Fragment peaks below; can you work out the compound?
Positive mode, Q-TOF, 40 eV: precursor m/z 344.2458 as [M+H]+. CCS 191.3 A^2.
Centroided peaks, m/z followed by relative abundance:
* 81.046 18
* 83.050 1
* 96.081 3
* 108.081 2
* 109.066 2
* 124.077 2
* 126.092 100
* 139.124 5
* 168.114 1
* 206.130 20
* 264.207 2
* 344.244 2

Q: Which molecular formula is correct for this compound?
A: C19H29N5O
Q: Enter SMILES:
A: c1cc(CN2CCCC(Cc3nc(C4CCCCCC4)no3)C2)n[nH]1
Q: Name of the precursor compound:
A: 3-[(3-cycloheptyl-1,2,4-oxadiazol-5-yl)methyl]-1-[(1H-pyrazol-3-yl)methyl]piperidine
